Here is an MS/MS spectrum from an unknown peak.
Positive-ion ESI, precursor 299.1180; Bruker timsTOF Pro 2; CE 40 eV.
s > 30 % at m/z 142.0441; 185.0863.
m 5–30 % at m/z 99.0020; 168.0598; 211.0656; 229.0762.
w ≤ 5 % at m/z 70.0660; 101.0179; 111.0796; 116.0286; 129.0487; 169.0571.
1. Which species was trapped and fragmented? [M+H]+
2. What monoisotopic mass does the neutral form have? 298.1100
3. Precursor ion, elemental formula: C12H19N4O3S+
4. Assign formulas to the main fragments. 229.0762 C8H13N4O2S+; 211.0656 C8H11N4OS+; 185.0863 C7H13N4S+; 168.0598 C7H10N3S+; 142.0441 C5H8N3S+; 99.0020 C3H3N2S+; 70.0660 C4H8N+
5. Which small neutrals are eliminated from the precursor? C4H8O2 (C4H8O2) to 211.0656
6. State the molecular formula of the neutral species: C12H18N4O3S
7. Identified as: oxolan-3-yl 4-(5-methyl-1,3,4-thiadiazol-2-yl)piperazine-1-carboxylate
8. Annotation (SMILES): Cc1nnc(N2CCN(C(=O)OC3CCOC3)CC2)s1
